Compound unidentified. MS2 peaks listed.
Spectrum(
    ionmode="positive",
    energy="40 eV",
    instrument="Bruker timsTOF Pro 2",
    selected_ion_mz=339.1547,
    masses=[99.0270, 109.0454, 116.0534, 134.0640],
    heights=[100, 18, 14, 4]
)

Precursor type [M+H]+; M(neutral) = 339.1547 - 1.0073 = 338.1474 Da.
The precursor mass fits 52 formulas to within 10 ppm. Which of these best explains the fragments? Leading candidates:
C14H24F2N2O3S -0.4 ppm, 100%
C10H23FN8S2 +0.9 ppm, 100%
C17H23FN2O2S +2.9 ppm, 100%
C12H21F3N6S -7.8 ppm, 100%
Tie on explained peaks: C17H23FN2O2S vs C10H23FN8S2. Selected C17H23FN2O2S at +2.9 ppm, RDBE 7.
Fragments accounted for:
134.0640 C5H12NOS+, loss of C12H12FNO
116.0534 C5H10NS+, loss of C12H14FNO2
109.0454 C7H6F+, loss of C10H18N2O2S; fluorobenzyl
Likely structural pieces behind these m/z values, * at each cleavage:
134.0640 *NCC1(O)CCSC1
116.0534 *NCC1(*)CCSC1
Taken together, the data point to O=C(NCC1(O)CCSC1)NCC1(c2ccc(F)cc2)CCC1 (C17H23FN2O2S).
